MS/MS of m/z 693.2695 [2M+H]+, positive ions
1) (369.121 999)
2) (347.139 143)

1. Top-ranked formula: C16H18F4N2O2
2. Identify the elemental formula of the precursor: C32H37F8N4O4+
3. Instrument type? Bruker timsTOF Pro 2
4. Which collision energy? 40 eV
5. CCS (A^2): 235.2
